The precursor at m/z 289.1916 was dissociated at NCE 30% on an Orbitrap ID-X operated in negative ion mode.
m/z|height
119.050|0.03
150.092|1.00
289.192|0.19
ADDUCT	[M-H]-
FORMULA	C17H26N2O2
SMILES	CC(c1cccc(O)c1)N(C)C(=O)NC1CCCCCC1
